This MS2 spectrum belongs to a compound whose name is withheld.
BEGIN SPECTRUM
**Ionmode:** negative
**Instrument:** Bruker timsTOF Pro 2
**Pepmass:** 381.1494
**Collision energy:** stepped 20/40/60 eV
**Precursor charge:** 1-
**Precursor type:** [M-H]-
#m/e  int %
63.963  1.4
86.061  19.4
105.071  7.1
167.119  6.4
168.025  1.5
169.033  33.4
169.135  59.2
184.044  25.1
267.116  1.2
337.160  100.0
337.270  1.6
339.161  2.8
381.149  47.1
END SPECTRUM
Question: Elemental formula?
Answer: C18H26N2O5S
Question: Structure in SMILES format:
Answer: c1(C)c(S(=O)(=O)N2CCCC(NC(=O)C(C)C)C2)ccc(C)c1C(=O)O
